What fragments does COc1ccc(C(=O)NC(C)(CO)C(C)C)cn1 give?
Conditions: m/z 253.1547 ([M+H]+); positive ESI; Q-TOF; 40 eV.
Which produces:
78.0339,0.24 (C5H4N+) / 108.0444,0.19 (C6H6NO+) / 110.0606,0.07 (C6H8NO+) / 121.0399,0.26 (C6H5N2O+) / 122.0242,0.22 (C6H4NO2+) / 136.0396,0.06 (C7H6NO2+) / 138.0429,0.17 (C6H6N2O2+) / 153.0663,1.00 (C7H9N2O2+)
CCS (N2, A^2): 163.1
